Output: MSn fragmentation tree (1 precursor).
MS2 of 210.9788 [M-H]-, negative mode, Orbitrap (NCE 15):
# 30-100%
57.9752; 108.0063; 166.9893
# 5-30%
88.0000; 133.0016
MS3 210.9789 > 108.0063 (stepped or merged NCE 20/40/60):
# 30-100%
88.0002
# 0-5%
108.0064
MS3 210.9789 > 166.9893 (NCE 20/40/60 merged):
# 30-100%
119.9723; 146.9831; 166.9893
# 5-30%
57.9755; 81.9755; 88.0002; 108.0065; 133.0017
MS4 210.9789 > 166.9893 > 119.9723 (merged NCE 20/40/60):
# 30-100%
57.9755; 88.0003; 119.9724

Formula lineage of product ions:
C5H2F3N2O2S- -(CO2)-> C4H2F3N2S- -(CH2FN)-> C3F2NS-
1. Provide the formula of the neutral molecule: C5H3F3N2O2S
2. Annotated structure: Nc1nc(C(=O)O)c(C(F)(F)F)s1
